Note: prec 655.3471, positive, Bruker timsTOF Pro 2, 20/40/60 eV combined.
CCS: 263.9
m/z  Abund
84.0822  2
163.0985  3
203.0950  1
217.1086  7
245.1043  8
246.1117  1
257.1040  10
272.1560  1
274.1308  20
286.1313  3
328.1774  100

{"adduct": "[2M+H]+", "formula": "C17H21N5O2", "precursor_ion": "C34H43N10O4+", "smiles": "C1C(C(=O)Nc2cnc3c(c2)c(C)nn3C)CC(=O)N1CC1CC1"}
